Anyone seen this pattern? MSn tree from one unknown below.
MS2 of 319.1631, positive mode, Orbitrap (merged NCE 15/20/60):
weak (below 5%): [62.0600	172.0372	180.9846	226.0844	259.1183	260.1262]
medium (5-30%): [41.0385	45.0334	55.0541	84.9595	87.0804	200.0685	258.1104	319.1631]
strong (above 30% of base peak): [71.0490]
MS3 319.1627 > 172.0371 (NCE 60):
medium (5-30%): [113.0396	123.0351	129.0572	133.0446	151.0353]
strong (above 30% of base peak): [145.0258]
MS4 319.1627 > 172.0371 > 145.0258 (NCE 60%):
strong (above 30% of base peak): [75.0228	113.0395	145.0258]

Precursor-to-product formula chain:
C15H22F3N2O2+ -(C7H17NO2)-> C8H5F3N+ -(CHN)-> C7H4F3+
{"adduct": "[M+H]+", "formula": "C15H21F3N2O2", "class": "Benzenoids > Benzene and substituted derivatives > Trifluoromethylbenzenes", "name": "fluvoxamine", "smiles": "c1cc(C(CCCCOC)=NOCCN)ccc1C(F)(F)F"}
